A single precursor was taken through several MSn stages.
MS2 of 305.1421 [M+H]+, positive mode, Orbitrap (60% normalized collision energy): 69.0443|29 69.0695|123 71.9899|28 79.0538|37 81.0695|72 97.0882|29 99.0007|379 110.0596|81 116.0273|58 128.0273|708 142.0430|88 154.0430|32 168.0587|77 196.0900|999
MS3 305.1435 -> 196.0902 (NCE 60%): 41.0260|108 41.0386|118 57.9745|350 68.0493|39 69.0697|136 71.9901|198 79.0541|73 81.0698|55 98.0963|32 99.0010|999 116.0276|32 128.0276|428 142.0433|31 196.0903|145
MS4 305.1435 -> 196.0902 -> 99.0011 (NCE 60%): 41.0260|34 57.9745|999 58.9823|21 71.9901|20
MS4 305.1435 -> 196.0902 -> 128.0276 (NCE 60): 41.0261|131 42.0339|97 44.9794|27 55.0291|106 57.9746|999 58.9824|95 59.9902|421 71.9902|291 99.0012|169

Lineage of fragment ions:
C15H21N4OS+ -(C6H7NO)-> C9H14N3S+ -(C6H11N)-> C3H3N2S+
C15H21N4OS+ -(C6H7NO)-> C9H14N3S+ -(C5H8)-> C4H6N3S+
Formula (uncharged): C15H20N4OS
Annotated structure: n1nc(N2CCC(COc3ccnc(C)c3)CC2)sc1C
